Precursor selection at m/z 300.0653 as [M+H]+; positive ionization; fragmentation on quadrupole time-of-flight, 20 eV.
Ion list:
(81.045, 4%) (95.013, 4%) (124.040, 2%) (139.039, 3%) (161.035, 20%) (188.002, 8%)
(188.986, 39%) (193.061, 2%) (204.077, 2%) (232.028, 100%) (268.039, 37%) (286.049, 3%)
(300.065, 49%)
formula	C11H13N3O5S
groups	ester, methoxy, sulfonamide, furan, pyrazole
name	methyl 5-{methyl[(1H-pyrazol-4-yl)methyl]sulfamoyl}furan-2-carboxylate
smiles	COC(=O)c1ccc(S(=O)(=O)N(C)Cc2cn[nH]c2)o1
